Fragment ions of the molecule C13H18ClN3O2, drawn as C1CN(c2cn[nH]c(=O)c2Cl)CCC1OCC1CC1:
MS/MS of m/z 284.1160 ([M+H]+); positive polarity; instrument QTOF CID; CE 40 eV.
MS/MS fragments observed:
strong (30-100%): 158.0121
medium (5-30%): 122.0350 131.0013 150.0666 176.0824 194.0927 212.0592 230.0699 284.1169
weak (0-5%): 111.0558 121.0284 172.0271 184.0275 202.0380 228.0540
Collision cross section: 166.1
